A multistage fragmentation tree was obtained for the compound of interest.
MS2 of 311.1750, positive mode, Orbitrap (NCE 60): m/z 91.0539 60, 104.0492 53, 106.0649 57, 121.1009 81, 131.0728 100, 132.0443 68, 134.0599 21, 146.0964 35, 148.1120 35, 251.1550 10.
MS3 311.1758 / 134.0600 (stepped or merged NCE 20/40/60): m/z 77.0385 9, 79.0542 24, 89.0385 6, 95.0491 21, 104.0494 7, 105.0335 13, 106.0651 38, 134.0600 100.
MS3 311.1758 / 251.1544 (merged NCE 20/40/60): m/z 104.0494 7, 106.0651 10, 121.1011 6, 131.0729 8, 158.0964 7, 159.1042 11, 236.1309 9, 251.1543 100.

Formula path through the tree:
C19H23N2O2+, minus C11H15NO gives C8H8NO+
C19H23N2O2+, minus C2H4O2 gives C17H19N2+
Ionized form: [M+H]+. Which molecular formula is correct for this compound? C19H22N2O2. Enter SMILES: COC(C(=O)NN=Cc1ccc(C)c(C)c1C)c1ccccc1.
